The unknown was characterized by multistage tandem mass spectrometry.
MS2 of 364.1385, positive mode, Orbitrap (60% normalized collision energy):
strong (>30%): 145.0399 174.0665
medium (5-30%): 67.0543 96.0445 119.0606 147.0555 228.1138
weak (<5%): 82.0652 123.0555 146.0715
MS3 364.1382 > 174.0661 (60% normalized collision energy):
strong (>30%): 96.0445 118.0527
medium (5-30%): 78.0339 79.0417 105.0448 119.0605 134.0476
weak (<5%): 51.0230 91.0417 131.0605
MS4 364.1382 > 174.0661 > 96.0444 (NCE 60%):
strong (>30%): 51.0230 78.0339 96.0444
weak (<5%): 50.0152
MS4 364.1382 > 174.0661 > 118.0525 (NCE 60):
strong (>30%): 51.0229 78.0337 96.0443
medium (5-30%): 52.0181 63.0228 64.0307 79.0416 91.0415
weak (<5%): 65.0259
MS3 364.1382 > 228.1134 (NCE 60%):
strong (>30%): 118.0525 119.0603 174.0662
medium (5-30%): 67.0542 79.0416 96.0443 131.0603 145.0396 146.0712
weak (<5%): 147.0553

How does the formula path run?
C17H17F3N5O+ -(C8H9F3N2)-> C9H8N3O+ -(C4H2N2)-> C5H6NO+
C17H17F3N5O+ -(C8H9F3N2)-> C9H8N3O+ -(C2H2NO)-> C7H6N2+
C17H17F3N5O+ -(C4H3F3N2)-> C13H14N3O+
{"adduct": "[M+H]+", "formula": "C17H16F3N5O", "smiles": "O=C(c1cnc2ccccn12)N1CCC(n2ccc(C(F)(F)F)n2)CC1"}
